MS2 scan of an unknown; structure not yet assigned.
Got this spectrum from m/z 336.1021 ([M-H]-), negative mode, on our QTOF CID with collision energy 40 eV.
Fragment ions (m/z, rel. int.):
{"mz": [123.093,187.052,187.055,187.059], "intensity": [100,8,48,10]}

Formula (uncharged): C15H19N3O4S. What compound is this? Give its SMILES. CC(C)Cn1cnc(S(=O)(=O)Nc2ccc(CC(=O)O)cc2)c1.
